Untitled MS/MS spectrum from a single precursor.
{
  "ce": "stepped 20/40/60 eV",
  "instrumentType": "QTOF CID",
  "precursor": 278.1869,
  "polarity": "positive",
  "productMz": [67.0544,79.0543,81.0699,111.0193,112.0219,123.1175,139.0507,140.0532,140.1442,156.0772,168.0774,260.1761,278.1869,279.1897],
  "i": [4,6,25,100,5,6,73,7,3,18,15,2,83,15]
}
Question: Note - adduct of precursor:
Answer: [M+H]+
Question: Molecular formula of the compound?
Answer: C15H23N3O2
Question: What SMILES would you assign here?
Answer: CCOc1cc(C(=O)N2CCCC23CCCCC3)n[nH]1
